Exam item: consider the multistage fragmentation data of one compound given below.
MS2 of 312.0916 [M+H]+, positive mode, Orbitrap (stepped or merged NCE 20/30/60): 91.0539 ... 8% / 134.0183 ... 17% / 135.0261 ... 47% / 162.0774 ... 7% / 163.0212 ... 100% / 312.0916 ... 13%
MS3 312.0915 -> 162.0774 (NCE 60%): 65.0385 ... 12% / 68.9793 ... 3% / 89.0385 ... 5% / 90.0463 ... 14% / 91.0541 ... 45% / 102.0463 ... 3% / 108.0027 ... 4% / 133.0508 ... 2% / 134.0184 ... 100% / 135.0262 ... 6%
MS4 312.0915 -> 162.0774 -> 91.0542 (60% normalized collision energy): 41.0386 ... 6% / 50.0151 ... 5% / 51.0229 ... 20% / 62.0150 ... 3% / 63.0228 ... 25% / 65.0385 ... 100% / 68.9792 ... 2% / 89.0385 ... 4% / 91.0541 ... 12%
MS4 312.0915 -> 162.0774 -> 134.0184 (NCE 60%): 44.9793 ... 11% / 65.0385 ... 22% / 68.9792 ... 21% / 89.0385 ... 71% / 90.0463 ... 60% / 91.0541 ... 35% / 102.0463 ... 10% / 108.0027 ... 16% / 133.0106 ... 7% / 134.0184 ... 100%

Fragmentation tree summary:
C15H14N5OS+ -(C8H6OS)-> C7H8N5+
- Molecular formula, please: C15H13N5OS
- Top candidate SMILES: Cn1ncc2c(NCc3cc(-c4ccoc4)cs3)ncnc21
